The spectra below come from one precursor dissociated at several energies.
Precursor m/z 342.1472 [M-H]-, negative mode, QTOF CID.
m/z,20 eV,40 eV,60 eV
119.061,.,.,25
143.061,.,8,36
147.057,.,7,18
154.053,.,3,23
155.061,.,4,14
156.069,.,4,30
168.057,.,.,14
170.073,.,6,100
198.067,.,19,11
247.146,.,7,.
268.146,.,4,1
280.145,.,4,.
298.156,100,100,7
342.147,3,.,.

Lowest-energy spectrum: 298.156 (C17H20N3O2-) on top. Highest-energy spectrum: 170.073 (C10H8N3-) on top.
What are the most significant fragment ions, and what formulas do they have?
298.156 C17H20N3O2-, 198.067 C11H8N3O-, 170.073 C10H8N3-, 168.057 C10H6N3-, 156.069 C10H8N2-, 155.061 C10H7N2-, 143.061 C9H7N2-
Formula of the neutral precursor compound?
C18H21N3O4
Structure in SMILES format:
O=C(CC1CCCCO1)NCc1cccc(-n2ccc(C(=O)O)n2)c1
Q: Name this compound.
1-(3-{[2-(oxan-2-yl)acetamido]methyl}phenyl)-1H-pyrazole-3-carboxylic acid
